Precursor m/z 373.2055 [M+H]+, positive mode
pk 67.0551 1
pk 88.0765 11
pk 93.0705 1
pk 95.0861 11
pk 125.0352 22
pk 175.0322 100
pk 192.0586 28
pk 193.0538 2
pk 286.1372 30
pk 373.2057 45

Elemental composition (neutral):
C17H26F2N4O3
Structure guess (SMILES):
c1c(C(=O)NCC2(N3CCOCC3)CCCCC2)nn(C)c1OC(F)F
MS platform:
Bruker timsTOF Pro 2
CE:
stepped 20/40/60 eV
CCS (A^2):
187.0
